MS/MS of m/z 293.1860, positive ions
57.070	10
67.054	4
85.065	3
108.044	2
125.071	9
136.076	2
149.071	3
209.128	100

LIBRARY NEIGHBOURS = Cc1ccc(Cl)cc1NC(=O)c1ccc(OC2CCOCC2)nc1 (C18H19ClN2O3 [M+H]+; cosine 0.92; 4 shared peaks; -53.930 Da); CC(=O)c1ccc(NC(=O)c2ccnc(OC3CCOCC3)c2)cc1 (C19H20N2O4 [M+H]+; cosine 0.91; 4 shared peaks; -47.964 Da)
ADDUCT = [M+H]+
FORMULA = C16H24N2O3
PRECURSOR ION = C16H25N2O3+
DIAGNOSTIC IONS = 57.070 = butyl cation
RDBE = 6
GROUPS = amide, pyridine
SMILES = O=C(NCc1ccnc(OC2CCOCC2)c1)C(C)(C)C
INSTRUMENT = Orbitrap ID-X
COLLISION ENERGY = NCE 30
